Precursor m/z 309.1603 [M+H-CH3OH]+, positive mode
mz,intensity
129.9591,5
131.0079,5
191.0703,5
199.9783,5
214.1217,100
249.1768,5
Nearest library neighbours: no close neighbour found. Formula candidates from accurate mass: C20H24N2O3 (+1.6 ppm), C10H25FN8O2S (-3.8 ppm), C17H25F5O (-9.8 ppm); 41 CHNOPSFCl formulas within 10 ppm. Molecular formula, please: C20H24N2O3. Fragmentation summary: 214.1217 C14H16NO+. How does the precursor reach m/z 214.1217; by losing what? C5H5NO. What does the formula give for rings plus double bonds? 10. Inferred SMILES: COC1CC(COc2cccnc2)N(C(=O)Cc2ccccc2C)C1. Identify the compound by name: 1-[(2S,4R)-4-methoxy-2-[(pyridin-3-yloxy)methyl]pyrrolidin-1-yl]-2-(2-methylphenyl)ethan-1-one. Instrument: Bruker timsTOF Pro 2. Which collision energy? 20 eV. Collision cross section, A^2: 162.9.
